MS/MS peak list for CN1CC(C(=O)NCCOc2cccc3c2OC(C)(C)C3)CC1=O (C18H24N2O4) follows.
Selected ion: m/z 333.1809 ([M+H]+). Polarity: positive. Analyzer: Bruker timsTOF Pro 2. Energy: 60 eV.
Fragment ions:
98.061 (100), 126.056 (49), 149.060 (6), 91.055 (4), 123.045 (4), 77.039 (2)
